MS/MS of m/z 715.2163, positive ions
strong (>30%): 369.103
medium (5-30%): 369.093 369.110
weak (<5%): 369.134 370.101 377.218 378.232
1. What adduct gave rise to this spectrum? [2M+Na]+
2. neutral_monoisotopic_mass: 346.1140
3. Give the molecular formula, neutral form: C15H17F3N2O4
4. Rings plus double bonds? 7
5. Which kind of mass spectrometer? Bruker timsTOF Pro 2
6. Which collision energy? 20 eV
7. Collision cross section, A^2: 245.8
